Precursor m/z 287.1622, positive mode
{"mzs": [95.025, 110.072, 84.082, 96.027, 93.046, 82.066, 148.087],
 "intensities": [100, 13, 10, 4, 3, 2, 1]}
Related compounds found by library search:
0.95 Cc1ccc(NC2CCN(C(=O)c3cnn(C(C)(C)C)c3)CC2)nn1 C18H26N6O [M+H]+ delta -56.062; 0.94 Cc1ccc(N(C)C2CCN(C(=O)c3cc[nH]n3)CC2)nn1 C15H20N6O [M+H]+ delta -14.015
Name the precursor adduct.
[M+H]+
Computed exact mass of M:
286.1542
Candidate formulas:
C14H18N6O (+2.5 ppm), C8H20F2N6O3 (-5.5 ppm), C9H18F4N6 (+7.0 ppm); 19 CHNOPSFCl formulas within 10 ppm
Which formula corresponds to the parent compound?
C14H18N6O
Determine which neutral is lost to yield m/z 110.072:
C9H11N3O
Informative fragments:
84.082 = tetrahydropyridinium (piperidine type)
From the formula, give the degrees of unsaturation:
9
Putative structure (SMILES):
Cc1ccc(NC2CCN(C(=O)c3cc[nH]n3)CC2)nn1
Instrument:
Bruker timsTOF Pro 2
CE:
60 eV
CCS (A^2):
164.0
